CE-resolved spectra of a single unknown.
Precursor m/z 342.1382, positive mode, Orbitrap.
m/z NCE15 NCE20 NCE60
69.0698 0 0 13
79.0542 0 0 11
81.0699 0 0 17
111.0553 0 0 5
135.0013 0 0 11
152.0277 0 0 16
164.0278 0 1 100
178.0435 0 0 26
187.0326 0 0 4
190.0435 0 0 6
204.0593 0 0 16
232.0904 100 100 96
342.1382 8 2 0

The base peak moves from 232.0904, C12H14N3S+, at the lowest energy to 164.0278, C7H6N3S+, at the highest.
1. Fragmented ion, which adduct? [M+H]+
2. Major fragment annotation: 232.0904 C12H14N3S+, 204.0593 C10H10N3S+, 178.0435 C8H8N3S+, 164.0278 C7H6N3S+, 152.0277 C6H6N3S+, 135.0013 C6H3N2S+, 81.0699 C6H9+, 79.0542 C6H7+
3. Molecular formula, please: C17H19N5OS
4. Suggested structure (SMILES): Cc1ccc(OCC2CCN(c3ncnc4sccc34)CC2)nn1
